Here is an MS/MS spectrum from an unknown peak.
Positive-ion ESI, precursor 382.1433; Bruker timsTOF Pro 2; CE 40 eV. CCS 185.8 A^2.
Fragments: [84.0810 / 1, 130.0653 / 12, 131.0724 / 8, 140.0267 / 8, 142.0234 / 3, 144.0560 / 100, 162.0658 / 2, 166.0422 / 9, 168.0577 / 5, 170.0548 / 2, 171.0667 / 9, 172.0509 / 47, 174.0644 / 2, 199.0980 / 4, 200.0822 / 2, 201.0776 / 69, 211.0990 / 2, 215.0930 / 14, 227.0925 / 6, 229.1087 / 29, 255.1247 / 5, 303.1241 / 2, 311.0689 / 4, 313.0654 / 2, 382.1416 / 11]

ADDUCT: [M+H]+
FORMULA: C20H20ClN5O
SMILES: O=C(c1cc(-n2cccn2)ccn1)N1CCCN(c2ccccc2Cl)CC1
NAME: 1-(2-chlorophenyl)-4-[4-(1H-pyrazol-1-yl)pyridine-2-carbonyl]-1,4-diazepane
